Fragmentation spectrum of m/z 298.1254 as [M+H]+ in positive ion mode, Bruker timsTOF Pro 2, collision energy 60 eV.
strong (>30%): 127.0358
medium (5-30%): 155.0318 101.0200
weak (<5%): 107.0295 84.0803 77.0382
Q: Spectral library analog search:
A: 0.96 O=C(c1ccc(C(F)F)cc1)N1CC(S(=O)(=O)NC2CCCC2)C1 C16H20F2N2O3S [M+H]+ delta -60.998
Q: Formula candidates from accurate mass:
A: C10H23N3O3S2 (+0.1 ppm), C15H17F2NO3 (+1.6 ppm), C18H16FNO2 (+5.4 ppm), C10H17F6NO2 (+6.0 ppm), C21H15NO (+9.3 ppm); 28 CHNOPSFCl formulas within 10 ppm
Q: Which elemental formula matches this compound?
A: C15H17F2NO3
Q: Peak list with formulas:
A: 155.0318 C8H5F2O+; 127.0358 C7H5F2+; 107.0295 C7H4F+; 84.0803 C5H10N+
Q: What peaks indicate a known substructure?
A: 84.0803 = tetrahydropyridinium (piperidine type), 77.0382 = phenyl
Q: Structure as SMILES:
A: C1CCC(CC(=O)O)N(C(=O)c2ccc(C(F)F)cc2)C1
Q: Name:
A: 2-{1-[4-(difluoromethyl)benzoyl]piperidin-2-yl}acetic acid
